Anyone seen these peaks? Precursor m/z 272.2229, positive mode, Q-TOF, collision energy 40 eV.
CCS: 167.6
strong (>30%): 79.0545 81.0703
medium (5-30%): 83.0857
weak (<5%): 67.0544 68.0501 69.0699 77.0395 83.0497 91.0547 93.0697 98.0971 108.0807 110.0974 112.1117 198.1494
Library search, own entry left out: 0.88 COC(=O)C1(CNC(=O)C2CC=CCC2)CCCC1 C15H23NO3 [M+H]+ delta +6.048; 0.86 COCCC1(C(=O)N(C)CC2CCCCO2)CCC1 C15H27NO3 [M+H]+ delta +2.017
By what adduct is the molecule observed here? [M+H]+
Neutral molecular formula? C15H29NO3
Formula, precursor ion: C15H30NO3+
Enter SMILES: CC(C)COC1CC(NCC2(O)CCOC2)C1(C)C
